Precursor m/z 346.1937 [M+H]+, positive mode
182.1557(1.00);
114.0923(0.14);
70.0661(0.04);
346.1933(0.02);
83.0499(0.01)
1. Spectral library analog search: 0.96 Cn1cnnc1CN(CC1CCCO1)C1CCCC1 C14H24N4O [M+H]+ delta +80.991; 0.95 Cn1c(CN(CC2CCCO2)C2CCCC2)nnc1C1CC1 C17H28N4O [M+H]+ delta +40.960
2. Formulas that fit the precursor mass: C10H26F2N7O2P (+3.1 ppm), C13H26F3N3O4 (-3.2 ppm), C19H24FN3O2 (+3.4 ppm); 38 CHNOPSFCl formulas within 10 ppm
3. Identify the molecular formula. C19H24FN3O2
4. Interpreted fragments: 182.1557 C11H20NO+; 114.0923 C6H12NO+; 70.0661 C4H8N+
5. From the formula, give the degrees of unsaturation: 9
6. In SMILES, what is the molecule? Fc1ccccc1-c1noc(CN(CC2CCCO2)C2CCCC2)n1
7. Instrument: Bruker timsTOF Pro 2
8. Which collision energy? stepped 20/40/60 eV
9. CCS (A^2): 183.3
